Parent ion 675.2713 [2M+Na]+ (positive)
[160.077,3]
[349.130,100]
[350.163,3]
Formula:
C14H22N4O3S
Interpreted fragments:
349.130 C14H22N4NaO3S+
Groups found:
lactam, sulfonamide, imidazole
What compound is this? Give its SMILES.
Cn1ccnc1C1C(CNS(C)(=O)=O)CCC(=O)N1C1CC1
Instrument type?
Bruker timsTOF Pro 2
Collision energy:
20/40/60 eV combined
CCS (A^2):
248.9
